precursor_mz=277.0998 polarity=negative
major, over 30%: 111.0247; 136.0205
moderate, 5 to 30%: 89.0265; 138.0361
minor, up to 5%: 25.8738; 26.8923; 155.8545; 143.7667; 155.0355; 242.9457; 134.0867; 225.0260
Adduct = [M-H]-
Neutral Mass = 278.1067
Candidate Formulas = C14H15FN2O3 (+1.5 ppm), C8H16FN6O2P (+5.2 ppm), C12H15ClN6 (+8.6 ppm); 29 CHNOPSFCl formulas within 10 ppm
Formula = C14H15FN2O3
Smiles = O=C1CCC(C(=O)NC2CCOc3c(F)cccc32)N1
Instrument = Bruker timsTOF Pro 2
Collision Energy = 60 eV
Ccs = 174.2
